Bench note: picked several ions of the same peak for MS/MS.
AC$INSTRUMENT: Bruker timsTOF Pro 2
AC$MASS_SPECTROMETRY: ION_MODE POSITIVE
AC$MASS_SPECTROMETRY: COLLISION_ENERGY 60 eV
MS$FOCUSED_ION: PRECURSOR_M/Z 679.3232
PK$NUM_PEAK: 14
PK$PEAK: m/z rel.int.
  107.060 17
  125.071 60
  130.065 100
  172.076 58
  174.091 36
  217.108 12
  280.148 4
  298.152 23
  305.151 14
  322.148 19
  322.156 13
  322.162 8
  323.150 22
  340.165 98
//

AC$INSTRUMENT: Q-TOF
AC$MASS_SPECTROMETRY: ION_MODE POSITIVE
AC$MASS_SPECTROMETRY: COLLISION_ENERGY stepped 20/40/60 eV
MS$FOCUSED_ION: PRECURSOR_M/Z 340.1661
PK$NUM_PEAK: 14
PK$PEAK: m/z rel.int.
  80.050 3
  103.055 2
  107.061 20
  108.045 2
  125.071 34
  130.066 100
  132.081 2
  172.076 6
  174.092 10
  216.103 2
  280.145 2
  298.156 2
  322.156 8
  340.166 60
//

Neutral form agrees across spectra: 339.1580 from 679.3232 as [2M+H]+; 339.1588 from 340.1661 as [M+H]+.
- Deduce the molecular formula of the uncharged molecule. C19H21N3O3
- Label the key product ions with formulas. from the [M+H]+ precursor, 322.156 C19H20N3O2+, 174.092 C11H12NO+, 130.066 C9H8N+, 125.071 C6H9N2O+, 107.061 C6H7N2+
- Identify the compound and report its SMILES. CC(=O)N1CC(CCC(=O)Nc2cnccc2CO)c2ccccc21
